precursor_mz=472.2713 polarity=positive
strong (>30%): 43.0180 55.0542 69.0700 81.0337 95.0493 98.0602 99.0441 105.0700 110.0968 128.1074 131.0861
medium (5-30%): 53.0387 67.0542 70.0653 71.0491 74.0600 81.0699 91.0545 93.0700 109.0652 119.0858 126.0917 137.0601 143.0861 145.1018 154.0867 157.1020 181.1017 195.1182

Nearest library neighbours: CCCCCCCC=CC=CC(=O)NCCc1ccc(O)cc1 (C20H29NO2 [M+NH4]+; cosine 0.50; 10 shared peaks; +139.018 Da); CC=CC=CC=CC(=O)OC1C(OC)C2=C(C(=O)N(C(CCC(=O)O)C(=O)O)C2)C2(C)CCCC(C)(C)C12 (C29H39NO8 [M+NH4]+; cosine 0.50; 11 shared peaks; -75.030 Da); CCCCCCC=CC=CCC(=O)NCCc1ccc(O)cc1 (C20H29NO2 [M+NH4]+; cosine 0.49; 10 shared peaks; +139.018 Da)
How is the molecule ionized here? [M+H-2H2O]+
Exact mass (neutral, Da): 507.2832
Molecular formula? C27H41NO8
Superclass/class: Lipids and lipid-like molecules / Fatty Acyls
Biosynthetic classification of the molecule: Fatty acids / Fatty amides / N-acyl amines
SMILES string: CC(=O)OC(C)C=CC(=O)NC1CC(C)C(CC=C(C)C=CC2OC(C)(O)CC3(CO3)C2O)OC1C
MS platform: Orbitrap ID-X
Which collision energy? 60% (normalized)
